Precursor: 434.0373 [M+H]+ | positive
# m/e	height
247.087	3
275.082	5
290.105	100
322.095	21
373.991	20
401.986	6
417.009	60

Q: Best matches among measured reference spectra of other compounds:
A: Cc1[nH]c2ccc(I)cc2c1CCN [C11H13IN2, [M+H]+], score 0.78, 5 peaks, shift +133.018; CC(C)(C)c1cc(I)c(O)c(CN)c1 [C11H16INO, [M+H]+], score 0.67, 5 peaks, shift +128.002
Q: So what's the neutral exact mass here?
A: 433.0287
Q: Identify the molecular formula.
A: C18H16IN3O2
Q: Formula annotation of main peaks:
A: 417.009 C18H14IN2O2+; 401.986 C17H11IN2O2+; 373.991 C16H11IN2O+; 290.105 C18H14N2O2+; 275.082 C17H11N2O2+
Q: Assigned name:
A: 6-iodo-4-(3-methoxyphenylamino)-8-methylquinoline-3-carboxamide
Q: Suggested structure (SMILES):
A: COc1cccc(Nc2c(C(N)=O)cnc3c(C)cc(I)cc23)c1
Q: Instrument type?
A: Orbitrap ID-X
Q: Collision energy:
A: NCE 45%
